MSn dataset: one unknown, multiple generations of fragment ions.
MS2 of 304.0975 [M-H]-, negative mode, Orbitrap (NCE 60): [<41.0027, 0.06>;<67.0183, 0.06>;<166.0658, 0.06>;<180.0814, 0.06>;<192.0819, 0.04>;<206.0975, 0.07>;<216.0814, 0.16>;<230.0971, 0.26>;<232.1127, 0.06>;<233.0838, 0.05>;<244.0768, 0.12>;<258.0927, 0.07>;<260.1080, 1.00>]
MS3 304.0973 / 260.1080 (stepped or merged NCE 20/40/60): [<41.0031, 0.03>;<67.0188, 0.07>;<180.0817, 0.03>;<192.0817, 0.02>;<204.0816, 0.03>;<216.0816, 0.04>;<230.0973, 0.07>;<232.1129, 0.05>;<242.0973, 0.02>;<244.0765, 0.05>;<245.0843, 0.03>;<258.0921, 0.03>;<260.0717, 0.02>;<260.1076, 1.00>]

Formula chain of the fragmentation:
C19H14NO3-, minus CO2 gives C18H14NO-
Formula: C19H15NO3
Smiles: O=C(O)c1c2c(nc3ccccc13)C(=Cc1ccco1)CCC2
